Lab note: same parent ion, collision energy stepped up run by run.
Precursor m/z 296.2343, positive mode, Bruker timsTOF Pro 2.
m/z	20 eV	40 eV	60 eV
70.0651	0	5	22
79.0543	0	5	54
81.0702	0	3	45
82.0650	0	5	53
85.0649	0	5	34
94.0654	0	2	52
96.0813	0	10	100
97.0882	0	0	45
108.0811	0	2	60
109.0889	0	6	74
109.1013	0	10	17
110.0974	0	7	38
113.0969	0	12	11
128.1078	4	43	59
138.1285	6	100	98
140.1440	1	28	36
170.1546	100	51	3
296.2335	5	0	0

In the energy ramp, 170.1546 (C10H20NO+) starts as the base peak and 96.0813 (C6H10N+) ends as it.
1. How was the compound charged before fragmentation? [M+H]+
2. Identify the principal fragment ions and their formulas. 170.1546 C10H20NO+, 140.1440 C9H18N+, 138.1285 C9H16N+, 128.1078 C7H14NO+, 113.0969 C7H13O+, 110.0974 C7H12N+, 109.1013 C8H13+, 109.0889 C7H11N+
3. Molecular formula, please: C16H29N3O2
4. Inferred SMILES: CCCC1(COC)CCCN1Cc1nc(CC(C)C)no1
